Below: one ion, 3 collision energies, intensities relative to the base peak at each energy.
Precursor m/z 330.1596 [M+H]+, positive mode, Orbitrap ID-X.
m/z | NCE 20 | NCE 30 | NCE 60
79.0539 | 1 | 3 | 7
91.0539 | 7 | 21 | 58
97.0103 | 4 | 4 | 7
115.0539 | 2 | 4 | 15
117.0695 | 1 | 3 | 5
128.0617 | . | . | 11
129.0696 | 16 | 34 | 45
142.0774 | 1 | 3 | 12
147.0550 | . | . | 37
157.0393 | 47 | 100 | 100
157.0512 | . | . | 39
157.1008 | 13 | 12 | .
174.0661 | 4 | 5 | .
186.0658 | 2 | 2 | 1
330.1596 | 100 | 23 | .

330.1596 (C21H20N3O+) dominates at low energy and 157.0393 (C9H5N2O+) at high energy.
Q: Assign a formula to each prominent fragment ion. 157.1008 C12H13+, 157.0393 C9H5N2O+, 142.0774 C11H10+, 129.0696 C10H9+, 128.0617 C10H8+, 115.0539 C9H7+, 91.0539 C7H7+. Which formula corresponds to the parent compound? C21H19N3O. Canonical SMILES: N1(C(=O)c2ccc3nccnc3c2)CC2(CC(c3ccccc3)C2)C1.
